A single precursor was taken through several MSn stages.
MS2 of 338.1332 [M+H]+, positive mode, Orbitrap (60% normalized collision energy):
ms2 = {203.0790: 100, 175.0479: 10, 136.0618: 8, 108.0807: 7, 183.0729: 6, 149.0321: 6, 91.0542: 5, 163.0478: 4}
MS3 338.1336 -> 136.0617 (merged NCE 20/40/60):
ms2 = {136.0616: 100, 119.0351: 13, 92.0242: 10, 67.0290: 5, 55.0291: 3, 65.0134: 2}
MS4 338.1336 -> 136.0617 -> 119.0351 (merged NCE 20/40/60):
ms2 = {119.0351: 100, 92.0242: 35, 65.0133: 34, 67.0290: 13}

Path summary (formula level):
C14H15F3N7+ -(C9H9F3N2)-> C5H6N5+ -(H3N)-> C5H3N4+
Q: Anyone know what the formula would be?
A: C14H14F3N7
Q: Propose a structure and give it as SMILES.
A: FC(F)(F)c1nc(CNc2ncnc3nc[nH]c23)c2n1CCCC2
Q: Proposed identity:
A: N-{[3-(trifluoromethyl)-5H,6H,7H,8H-imidazo[1,5-a]pyridin-1-yl]methyl}-7H-purin-6-amine
